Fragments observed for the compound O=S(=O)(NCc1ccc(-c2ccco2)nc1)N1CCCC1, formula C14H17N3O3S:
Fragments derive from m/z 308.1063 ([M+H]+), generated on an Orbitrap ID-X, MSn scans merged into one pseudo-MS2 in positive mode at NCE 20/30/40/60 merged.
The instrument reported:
#1 72.0806;29 C4H10N+
#2 89.0385;17
#3 90.0463;13
#4 91.0541;14
#5 96.0443;3
#6 117.0572;71 C8H7N+
#7 118.0650;18 C8H8N+
#8 130.0650;11 C9H8N+
#9 131.0729;5 C9H9N+
#10 144.0681;8 C9H8N2+
#11 145.0521;29 C9H7NO+
#12 145.0759;28 C9H9N2+
#13 159.0677;9 C10H9NO+
#14 173.0710;27 C10H9N2O+
#15 237.0329;100 C10H9N2O3S+
#16 308.1062;34 C14H18N3O3S+
